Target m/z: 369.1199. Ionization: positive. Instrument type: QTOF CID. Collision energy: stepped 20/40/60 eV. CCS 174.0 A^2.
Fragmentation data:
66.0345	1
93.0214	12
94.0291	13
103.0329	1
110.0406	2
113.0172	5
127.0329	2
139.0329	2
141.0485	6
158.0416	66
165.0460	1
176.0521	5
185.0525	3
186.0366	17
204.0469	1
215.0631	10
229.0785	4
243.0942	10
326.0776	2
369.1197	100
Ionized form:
[M+H]+
What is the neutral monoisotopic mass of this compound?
368.1119
Assign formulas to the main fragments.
243.0942 C11H13F2N2O2+, 229.0785 C10H11F2N2O2+, 215.0631 C9H9F2N2O2+, 186.0366 C8H6F2NO2+, 158.0416 C7H6F2NO+, 141.0485 C6H9N2S+, 113.0172 C4H5N2S+, 94.0291 C5H4NO+
Give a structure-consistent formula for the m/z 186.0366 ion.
C8H6F2NO2+
Single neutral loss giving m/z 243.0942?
C5H6N2S
Which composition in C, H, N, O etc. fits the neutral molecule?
C16H18F2N4O2S
RDBE:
9
Which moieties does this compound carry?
amide, pyridine, thiazole
Assigned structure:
O=C(c1cccc(OCC(F)F)n1)N1CCCN(c2nccs2)CC1
